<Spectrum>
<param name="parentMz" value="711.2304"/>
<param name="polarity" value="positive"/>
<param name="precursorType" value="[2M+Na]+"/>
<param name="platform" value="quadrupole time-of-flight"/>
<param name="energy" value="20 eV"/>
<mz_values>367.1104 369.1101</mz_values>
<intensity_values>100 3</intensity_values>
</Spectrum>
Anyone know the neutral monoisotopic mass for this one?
344.1206
Formula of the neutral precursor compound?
C15H21FN2O4S
